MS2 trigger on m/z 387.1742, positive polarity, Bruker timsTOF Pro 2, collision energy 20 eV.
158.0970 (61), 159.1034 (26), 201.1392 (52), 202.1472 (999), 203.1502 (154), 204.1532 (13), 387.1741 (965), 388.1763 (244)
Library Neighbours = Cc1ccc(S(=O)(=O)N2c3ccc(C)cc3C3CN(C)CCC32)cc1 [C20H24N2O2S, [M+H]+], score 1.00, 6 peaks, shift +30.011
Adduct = [M+H]+
Formula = C21H26N2O3S
Groups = methoxy; tertiary amine; aniline nitrogen; sulfonamide; benzene ring; piperidine
Smiles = COc1ccc(C)cc1S(=O)(=O)N1c2ccc(C)cc2C2CN(C)CCC21
